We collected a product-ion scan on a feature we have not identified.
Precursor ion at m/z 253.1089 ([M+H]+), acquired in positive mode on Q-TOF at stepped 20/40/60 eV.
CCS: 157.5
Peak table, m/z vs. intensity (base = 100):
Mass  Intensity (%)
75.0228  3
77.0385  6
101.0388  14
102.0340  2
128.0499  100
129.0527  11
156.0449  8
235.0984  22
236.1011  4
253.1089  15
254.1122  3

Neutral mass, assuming [M+H]+: 253.1089 - 1.0073 = 252.1016 Da.
Searched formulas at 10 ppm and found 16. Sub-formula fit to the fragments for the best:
C14H12N4O +2.0 ppm, 90%
C11H13FN4O2 -2.5 ppm, 73%
C12H17N2O2P -4.5 ppm, 73%
C7H9FN10 +8.2 ppm, 73%
The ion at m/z 235.0984 discriminates the candidates: C14H12N4O gives C14H11N4+, while C7H9FN10 offers no subformula.
Most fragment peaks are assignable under C14H12N4O, so it is kept (+2.0 ppm, RDBE 11).
Interpreting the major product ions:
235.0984 C14H11N4+, loss of water (H2O)
156.0449 C10H6NO+, loss of C4H7N3
128.0499 C9H6N+, loss of C5H7N3O
77.0385 C6H5+, loss of C8H8N4O; phenyl
Final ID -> Cc1c[nH]nc1NC(=O)c1ccc2ccccc2n1 | C14H12N4O
